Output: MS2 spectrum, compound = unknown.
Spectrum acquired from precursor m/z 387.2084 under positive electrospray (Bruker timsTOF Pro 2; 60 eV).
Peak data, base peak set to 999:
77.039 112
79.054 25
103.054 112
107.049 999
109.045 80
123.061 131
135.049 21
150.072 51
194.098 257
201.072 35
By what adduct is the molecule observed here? [M+H]+. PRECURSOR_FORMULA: C22H28FN2O3+. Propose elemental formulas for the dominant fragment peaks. 194.098 C11H13FNO+; 107.049 C7H7O+; 103.054 C8H7+. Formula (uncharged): C22H27FN2O3. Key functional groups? amide, tertiary amine, benzene ring, morpholine, aryl fluoride. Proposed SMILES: CC(C)Oc1ccc(CNC(=O)C(c2ccccc2F)N2CCOCC2)cc1.
